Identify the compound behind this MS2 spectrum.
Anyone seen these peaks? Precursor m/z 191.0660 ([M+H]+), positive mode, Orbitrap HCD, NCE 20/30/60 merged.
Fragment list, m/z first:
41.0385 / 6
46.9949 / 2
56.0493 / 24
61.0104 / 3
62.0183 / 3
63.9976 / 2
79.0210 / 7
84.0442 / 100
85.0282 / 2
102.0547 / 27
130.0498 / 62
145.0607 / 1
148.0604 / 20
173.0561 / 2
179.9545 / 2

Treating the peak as [M+H]+ leaves a neutral of 191.0660 - 1.0073 = 190.0587 Da.
3 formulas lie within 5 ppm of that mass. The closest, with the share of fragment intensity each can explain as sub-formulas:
C6H10N2O5 -1.3 ppm, 93%
C9H15ClS +2.2 ppm, 5%
C12H8F2 -3.6 ppm, 2%
m/z 84.0442 fits C6H10N2O5 (as C4H6NO+) and rules out C9H15ClS.
With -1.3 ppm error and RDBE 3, C6H10N2O5 fits the fragments better than the alternatives.
Formulas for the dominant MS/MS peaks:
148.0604 C5H10NO4+, loss of isocyanic acid (CHNO)
130.0498 C5H8NO3+, loss of CH3NO2
102.0547 C4H8NO2+, loss of C2H3NO3
84.0442 C4H6NO+, loss of C2H5NO4
56.0493 C3H6N+, loss of C3H5NO5
41.0385 C3H5+, loss of C3H6N2O5
Which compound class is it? Amino acids, peptides, and analogues
Taxa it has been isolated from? Homo sapiens, Caenorhabditis elegans
Hit: Carglumic acid, C6H10N2O5, NC(=O)NC(CCC(=O)O)C(=O)O
